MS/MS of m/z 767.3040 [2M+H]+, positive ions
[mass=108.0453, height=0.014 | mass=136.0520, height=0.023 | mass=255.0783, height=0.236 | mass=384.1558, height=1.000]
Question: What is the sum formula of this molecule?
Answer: C20H21N3O5
Question: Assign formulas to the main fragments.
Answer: 384.1558 C20H22N3O5+, 255.0783 C14H11N2O3+
Question: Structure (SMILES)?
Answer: COc1ccnc(C(=O)Nc2ccc(C(=O)N3CCC(C(=O)O)CC3)cc2)c1
Question: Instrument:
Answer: Bruker timsTOF Pro 2
Question: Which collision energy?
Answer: 40 eV
Question: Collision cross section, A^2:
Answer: 281.1
